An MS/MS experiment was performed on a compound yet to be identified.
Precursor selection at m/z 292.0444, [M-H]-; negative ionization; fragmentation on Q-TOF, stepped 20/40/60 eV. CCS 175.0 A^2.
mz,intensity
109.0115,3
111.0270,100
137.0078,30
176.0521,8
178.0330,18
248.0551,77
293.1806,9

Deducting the [M-H]- adduct from the precursor gives 292.0444 + 1.0073 = 293.0517 Da.
10 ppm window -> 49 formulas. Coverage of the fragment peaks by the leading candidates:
C14H12FNO3S -1.8 ppm, 96%
C11H10F3NO5 +1.9 ppm, 96%
C8H11F4NO6 -2.0 ppm, 96%
C9H7N7O5 +2.8 ppm, 96%
The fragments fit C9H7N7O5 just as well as C14H12FNO3S, but the true formula is C14H12FNO3S (-1.8 ppm, RDBE 9).
The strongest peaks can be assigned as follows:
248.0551 C13H11FNOS-, loss of carbon dioxide (CO2)
176.0521 C10H7FNO-, loss of C4H4O2S
111.0270 C6H7S-, loss of C8H4FNO3
Output: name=2-fluoro-5-[3-(thiophen-2-yl)propanamido]benzoic acid; formula=C14H12FNO3S; smiles=O=C(CCc1cccs1)Nc1ccc(F)c(C(=O)O)c1
